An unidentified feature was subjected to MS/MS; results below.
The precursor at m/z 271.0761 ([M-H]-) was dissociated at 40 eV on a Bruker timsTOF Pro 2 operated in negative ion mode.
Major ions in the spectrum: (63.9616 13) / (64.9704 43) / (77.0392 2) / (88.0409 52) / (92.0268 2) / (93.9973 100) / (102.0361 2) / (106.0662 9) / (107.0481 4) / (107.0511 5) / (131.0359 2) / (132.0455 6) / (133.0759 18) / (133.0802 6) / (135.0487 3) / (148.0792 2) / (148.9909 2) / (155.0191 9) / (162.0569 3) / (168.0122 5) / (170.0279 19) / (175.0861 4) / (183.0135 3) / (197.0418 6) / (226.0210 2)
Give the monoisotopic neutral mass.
272.0831
Q: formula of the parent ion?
C11H15N2O4S-
For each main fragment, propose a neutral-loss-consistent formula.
197.0418 C8H9N2O2S-; 155.0191 C7H7O2S-; 132.0455 C8H6NO-; 106.0662 C7H8N-; 93.9973 CH4NO2S-; 88.0409 C3H6NO2-; 64.9704 HO2S-; 63.9616 O2S-
Assign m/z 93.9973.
CH4NO2S-
Name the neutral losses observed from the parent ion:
C3H6O2 (C3H6O2 (methyl acetate or propionic acid)) to 197.0418
Molecular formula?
C11H16N2O4S
Hydrogen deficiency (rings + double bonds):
5
Detected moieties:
amide; methoxy; sulfonamide; benzene ring
Structure, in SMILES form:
CNS(=O)(=O)c1cccc(CNC(=O)COC)c1
